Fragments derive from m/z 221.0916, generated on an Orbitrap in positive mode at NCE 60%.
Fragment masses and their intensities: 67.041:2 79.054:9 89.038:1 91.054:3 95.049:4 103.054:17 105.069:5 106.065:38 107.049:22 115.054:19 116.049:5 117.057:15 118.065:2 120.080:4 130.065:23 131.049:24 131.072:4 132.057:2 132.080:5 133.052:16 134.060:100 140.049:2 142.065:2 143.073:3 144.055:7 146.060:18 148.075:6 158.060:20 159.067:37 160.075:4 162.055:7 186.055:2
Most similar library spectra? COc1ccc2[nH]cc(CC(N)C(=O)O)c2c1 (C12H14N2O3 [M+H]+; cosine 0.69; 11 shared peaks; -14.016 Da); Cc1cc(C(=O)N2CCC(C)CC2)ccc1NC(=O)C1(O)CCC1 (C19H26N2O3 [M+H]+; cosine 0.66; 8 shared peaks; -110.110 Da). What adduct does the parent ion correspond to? [M+H]+. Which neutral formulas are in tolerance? C9H14F2N2S (-1.1 ppm), C6H13ClN6O (+1.8 ppm), C11H12N2O3 (-2.1 ppm), C6H12F4N2O2 (+3.8 ppm). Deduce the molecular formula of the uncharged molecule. C11H12N2O3. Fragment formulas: 159.067 C10H9NO+, 158.060 C10H8NO+, 146.060 C9H8NO+, 134.060 C8H8NO+, 131.049 C9H7O+, 130.065 C9H8N+, 115.054 C9H7+, 106.065 C7H8N+. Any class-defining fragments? 130.065 = indolylmethyl (quinolinium). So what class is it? Organoheterocyclic compounds > Indoles and derivatives > Tryptamines and derivatives. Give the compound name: 5-hydroxy-L-tryptophan. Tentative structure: NC(Cc1c[nH]c2ccc(O)cc12)C(=O)O.
